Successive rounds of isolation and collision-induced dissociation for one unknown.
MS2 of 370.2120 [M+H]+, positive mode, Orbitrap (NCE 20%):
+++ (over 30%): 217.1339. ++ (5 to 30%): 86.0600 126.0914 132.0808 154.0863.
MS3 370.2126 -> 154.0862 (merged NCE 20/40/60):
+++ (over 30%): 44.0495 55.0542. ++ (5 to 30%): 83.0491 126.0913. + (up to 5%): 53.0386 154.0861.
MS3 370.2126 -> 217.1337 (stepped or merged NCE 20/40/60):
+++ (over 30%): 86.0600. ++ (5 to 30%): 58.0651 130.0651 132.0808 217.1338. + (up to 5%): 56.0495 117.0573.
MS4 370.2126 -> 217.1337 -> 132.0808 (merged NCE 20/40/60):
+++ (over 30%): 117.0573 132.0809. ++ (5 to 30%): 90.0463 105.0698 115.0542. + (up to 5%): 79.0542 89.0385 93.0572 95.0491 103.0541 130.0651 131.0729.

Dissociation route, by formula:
C21H28N3O3+ -(C13H16N2O)-> C8H12NO2+
C21H28N3O3+ -(C8H11NO2)-> C13H17N2O+ -(C4H7NO)-> C9H10N+
1. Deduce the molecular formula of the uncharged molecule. C21H27N3O3
2. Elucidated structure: CC(NC(=O)C1CCC1)C(=O)N1CCOCC1Cc1c[nH]c2ccccc12
